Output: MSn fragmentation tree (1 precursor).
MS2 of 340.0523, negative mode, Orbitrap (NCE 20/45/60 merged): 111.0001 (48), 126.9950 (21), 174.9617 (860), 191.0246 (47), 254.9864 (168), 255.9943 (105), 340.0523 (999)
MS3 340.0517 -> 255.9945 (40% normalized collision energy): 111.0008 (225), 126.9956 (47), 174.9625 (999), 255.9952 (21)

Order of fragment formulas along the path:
C14H15ClN3O3S- -(C5H8O)-> C9H7ClN3O2S-
1. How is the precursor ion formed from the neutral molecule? [M-H]-
2. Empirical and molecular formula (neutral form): C14H16ClN3O3S
3. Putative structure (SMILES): O=S(=O)(Nc1cnn(C2CCOCC2)c1)c1cccc(Cl)c1
